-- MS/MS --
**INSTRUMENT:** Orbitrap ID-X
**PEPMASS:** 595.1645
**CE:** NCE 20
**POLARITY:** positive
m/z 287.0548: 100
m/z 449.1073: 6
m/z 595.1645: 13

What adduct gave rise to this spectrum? [M]+
Formula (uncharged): C27H31O15+
Give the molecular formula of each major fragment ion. 449.1073 C21H21O11+; 287.0548 C15H11O6+
Pathway/superclass/class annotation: Shikimates and Phenylpropanoids > Flavonoids
Best-matching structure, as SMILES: OC1C(Oc2cc3c(O)cc(O)cc3[o+]c2-c2ccc(O)c(O)c2)OC(COC2OC(C)C(O)C(O)C2O)C(O)C1O
Name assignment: Cyanidin 3-O-rutinoside
Organisms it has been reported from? Prunus avium, Rubus idaeus, Ribes nigrum and 80 more
